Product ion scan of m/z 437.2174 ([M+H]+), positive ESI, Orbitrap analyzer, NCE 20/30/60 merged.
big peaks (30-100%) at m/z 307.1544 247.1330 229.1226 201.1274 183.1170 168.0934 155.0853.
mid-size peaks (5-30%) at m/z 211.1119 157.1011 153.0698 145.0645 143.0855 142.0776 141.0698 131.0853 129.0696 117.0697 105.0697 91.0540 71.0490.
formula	C23H32O8
smiles	C1(C(C)CCCOC(C)=O)=C(COC(=O)C(C)C)CC2OC(=O)C(=C)C2C1OC(C)=O
